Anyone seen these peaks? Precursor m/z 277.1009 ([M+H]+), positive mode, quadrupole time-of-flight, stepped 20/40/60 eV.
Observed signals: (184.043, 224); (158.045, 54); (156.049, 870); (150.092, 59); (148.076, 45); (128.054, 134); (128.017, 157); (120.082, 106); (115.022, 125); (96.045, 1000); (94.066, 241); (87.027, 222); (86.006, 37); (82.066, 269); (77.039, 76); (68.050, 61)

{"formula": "C14H16N2O2S", "smiles": "Cc1cc(CSC(C)C(=O)Nc2ccccc2)on1"}
